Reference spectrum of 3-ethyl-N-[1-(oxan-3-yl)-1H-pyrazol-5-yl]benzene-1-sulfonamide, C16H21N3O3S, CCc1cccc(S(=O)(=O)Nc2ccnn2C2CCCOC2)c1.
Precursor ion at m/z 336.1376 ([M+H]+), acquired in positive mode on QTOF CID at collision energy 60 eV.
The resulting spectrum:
+++ [>30%] at m/z 83.0480 [C5H7O+].
++ [5-30%] at m/z 67.0545 [C5H7+], 77.0385 [C6H5+], 79.0545 [C6H7+], 85.0648 [C5H9O+], 96.0560 [C4H6N3+], 103.0541 [C8H7+], 105.0701 [C8H9+], 131.0660, 144.0688, 159.0918, 186.1030.
Ion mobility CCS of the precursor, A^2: 177.6
